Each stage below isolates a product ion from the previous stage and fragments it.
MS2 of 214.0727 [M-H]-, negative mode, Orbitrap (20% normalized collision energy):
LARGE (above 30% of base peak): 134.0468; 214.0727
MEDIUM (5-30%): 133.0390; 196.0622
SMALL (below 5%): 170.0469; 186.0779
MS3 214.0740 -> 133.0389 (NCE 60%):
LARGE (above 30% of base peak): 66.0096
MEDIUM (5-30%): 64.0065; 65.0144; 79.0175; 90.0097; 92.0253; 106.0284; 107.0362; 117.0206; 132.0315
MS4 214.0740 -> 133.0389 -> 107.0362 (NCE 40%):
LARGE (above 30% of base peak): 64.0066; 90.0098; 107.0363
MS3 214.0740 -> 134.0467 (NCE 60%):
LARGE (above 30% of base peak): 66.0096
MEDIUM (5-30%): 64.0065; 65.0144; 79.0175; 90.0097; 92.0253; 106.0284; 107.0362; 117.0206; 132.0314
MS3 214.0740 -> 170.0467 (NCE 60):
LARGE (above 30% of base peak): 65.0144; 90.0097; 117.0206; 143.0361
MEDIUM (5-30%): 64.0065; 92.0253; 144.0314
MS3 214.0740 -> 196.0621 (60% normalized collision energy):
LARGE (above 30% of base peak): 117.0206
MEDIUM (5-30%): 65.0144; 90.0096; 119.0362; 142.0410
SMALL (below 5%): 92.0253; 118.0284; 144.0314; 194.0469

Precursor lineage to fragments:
C10H8N5O- -(C5H5O)-> C5H3N5- -(CN)-> C4H3N4-
C10H8N5O- -(C5H4O)-> C5H4N5-
C10H8N5O- -(C2H4O)-> C8H4N5-
C10H8N5O- -(H2O)-> C10H6N5-
formula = C10H9N5O
np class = Alkaloids > Pseudoalkaloids
smiles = c1(NCc2ccco2)ncnc2nc[nH]c12
name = kinetin
